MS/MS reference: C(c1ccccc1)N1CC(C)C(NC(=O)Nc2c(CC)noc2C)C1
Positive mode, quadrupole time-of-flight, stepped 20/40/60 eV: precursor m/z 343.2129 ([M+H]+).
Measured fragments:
91.055=0.71
174.128=0.05
191.155=0.27
217.134=0.09
343.214=1.00
Ion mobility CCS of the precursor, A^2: 185.1
